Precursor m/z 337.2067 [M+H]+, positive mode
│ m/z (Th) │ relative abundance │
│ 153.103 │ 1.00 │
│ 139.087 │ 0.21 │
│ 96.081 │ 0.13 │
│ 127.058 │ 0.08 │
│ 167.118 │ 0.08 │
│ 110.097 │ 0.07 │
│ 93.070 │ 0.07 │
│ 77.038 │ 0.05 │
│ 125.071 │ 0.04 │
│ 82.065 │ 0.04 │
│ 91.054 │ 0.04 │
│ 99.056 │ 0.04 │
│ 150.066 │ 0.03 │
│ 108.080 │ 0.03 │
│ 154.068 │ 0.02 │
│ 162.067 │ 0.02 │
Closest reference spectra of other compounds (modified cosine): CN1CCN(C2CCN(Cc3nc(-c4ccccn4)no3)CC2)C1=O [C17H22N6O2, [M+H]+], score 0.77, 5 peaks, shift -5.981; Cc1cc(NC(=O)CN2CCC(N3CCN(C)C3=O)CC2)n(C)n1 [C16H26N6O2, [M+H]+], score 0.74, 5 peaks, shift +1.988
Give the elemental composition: C17H28N4OS
Which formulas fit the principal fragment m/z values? 153.103 C8H13N2O+, 139.087 C7H11N2O+, 96.081 C6H10N+
Give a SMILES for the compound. C1CNC(=O)N(C2CCN(Cc3ncc(C(C)(C)C)s3)CC2)C1
Identify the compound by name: 1-{1-[(5-tert-butyl-1,3-thiazol-2-yl)methyl]piperidin-4-yl}-1,3-diazinan-2-one
Instrument: Bruker timsTOF Pro 2
Which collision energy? 60 eV
CCS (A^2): 185.9
